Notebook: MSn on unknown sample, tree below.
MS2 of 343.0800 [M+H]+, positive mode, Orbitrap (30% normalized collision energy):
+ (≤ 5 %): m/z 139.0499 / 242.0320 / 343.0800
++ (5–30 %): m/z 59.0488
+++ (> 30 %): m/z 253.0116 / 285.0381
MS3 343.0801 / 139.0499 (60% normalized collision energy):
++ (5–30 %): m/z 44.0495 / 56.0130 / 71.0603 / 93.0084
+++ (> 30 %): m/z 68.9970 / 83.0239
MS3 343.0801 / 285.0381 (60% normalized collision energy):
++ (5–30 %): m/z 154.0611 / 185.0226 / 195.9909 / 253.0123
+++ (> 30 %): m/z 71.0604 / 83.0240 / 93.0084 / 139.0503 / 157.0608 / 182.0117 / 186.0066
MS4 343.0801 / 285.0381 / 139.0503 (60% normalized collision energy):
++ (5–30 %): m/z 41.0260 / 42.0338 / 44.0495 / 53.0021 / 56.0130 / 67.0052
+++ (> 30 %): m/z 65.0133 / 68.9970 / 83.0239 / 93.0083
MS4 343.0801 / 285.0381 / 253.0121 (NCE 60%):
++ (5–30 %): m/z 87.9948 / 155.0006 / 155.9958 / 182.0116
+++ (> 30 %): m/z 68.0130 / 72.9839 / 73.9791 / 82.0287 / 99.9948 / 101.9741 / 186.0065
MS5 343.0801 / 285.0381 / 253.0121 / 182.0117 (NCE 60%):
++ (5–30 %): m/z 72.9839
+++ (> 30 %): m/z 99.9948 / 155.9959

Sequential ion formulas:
C13H16ClN4O5+, minus C7H9ClN2O3 gives C6H7N2O2+
C13H16ClN4O5+, minus C3H6O gives C10H10ClN4O4+, minus C4H3ClN2O2 gives C6H7N2O2+
C13H16ClN4O5+, minus C3H6O gives C10H10ClN4O4+, minus CH4O gives C9H6ClN4O3+
So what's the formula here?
C13H15ClN4O5
In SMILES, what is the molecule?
COCCOc1cnn(-c2nc(OC)cc(OC)n2)c(=O)c1Cl
